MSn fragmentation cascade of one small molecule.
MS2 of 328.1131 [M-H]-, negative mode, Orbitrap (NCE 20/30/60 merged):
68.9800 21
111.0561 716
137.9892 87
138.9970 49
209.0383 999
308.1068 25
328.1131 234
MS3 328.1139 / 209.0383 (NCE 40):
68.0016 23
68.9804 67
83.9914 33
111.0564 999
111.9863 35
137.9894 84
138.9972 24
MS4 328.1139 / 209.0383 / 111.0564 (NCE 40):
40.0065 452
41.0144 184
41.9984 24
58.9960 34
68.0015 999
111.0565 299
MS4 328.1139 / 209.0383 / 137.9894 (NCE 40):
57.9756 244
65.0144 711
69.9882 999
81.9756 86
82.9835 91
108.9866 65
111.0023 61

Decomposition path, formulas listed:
C14H19FN3O3S-, minus C5H10FNO gives C9H9N2O2S-, minus C4H7O gives C5H2N2OS-
Formula: C14H20FN3O3S
Smiles: CC(C)C(=O)Nc1nc(CC(=O)N2CC(F)CC2CO)cs1
